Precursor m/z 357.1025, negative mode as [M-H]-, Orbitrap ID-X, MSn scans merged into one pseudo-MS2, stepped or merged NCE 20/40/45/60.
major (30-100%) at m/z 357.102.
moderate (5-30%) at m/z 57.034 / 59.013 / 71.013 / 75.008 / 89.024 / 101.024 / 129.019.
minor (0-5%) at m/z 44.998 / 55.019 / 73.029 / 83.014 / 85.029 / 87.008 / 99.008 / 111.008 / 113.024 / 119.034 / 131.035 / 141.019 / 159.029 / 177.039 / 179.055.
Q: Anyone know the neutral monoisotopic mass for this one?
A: 358.1111
Q: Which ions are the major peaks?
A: 129.019 C5H5O4-; 89.024 C3H5O3-; 75.008 C2H3O3-; 71.013 C3H3O2-; 59.013 C2H3O2-
Q: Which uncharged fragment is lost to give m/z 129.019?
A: C7H16O8
Q: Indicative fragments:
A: 113.024 = hexuronic-acid or hexose ring fragment, 59.013 = acetate or sugar cross-ring ion
Q: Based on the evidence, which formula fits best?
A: C12H22O12
Q: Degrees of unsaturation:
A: 2
Q: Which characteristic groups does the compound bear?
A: carboxylic acid; alcohol; glycoside
Q: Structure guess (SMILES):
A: O=C(O)C(O)C(O)C(OC1OC(CO)C(O)C(O)C1O)C(O)CO
Q: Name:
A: Lactobionic acid
